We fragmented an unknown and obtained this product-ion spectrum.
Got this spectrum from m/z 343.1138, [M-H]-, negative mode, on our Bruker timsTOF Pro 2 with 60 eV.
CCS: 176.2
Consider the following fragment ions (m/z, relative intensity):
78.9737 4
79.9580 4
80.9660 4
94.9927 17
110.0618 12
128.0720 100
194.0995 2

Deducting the [M-H]- adduct from the precursor gives 343.1138 + 1.0073 = 344.1211 Da.
Taking C15H21FN2O4S from the 80 candidates at 10 ppm (+1.4 ppm error, RDBE 6).
How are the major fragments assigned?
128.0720 C6H10NO2-, loss of C9H10FNO2S
94.9927 H3N2O2S-, loss of C15H17FO2
79.9580 O3S-, loss of C15H20FN2O
78.9737 HNO2S-, loss of C15H19FNO2
Rough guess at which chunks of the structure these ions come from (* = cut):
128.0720 *N1CCCC(C(=O)O)C1
78.9737 *NS(*)(=O)=O
These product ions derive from O=C(O)C1CCCN(S(=O)(=O)NCCCc2cccc(F)c2)C1, molecular formula C15H21FN2O4S.
